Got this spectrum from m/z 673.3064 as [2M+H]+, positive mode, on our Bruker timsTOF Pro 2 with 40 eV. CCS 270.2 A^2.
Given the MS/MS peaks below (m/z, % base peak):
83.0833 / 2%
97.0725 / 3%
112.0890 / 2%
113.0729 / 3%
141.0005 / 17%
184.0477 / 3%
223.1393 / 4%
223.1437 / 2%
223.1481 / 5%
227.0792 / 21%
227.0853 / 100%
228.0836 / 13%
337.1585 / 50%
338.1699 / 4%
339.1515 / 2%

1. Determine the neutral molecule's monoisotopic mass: 336.1508
2. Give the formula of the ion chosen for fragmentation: C34H49N4O6S2+
3. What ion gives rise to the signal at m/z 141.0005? C6H5O2S+
4. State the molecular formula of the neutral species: C17H24N2O3S
5. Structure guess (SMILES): CSc1ccc(C(=O)N2CCN(C(=O)CC3CCCC3)CC2)o1
